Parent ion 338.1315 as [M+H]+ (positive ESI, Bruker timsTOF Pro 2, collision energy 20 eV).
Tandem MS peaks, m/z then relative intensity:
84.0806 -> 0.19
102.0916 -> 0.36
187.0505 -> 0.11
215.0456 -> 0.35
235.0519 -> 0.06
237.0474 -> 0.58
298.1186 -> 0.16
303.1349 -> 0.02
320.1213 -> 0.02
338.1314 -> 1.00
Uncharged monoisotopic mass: 337.1238
Precursor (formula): C16H18F2N3O3+
Exercise: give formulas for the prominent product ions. 298.1186 C16H16N3O3+; 237.0474 C11H7F2N2O2+; 187.0505 C10H7N2O2+; 102.0916 C5H12NO+; 84.0806 C5H10N+
Formula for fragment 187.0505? C10H7N2O2+
Fragment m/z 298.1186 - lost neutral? F2H2
Any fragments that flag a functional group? 84.0806 = tetrahydropyridinium (piperidine type)
Molecular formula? C16H17F2N3O3
What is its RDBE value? 9
Which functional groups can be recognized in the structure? amide, alcohol, benzene ring, piperidine, pyrazole
Resolved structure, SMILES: O=C(c1c[nH]nc1-c1cccc(OC(F)F)c1)N1CCC(O)CC1
